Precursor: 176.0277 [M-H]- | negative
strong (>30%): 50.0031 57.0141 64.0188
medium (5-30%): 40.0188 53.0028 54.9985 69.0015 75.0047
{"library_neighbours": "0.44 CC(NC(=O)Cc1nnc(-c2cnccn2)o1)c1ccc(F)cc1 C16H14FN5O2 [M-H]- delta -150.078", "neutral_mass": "177.0350", "formula": "C5H5F2N3O2", "groups": "carboxylic acid", "smiles": "OC(=O)c1nnn(C)c1C(F)F", "instrument": "Orbitrap ID-X", "collision_energy": "NCE 60%"}
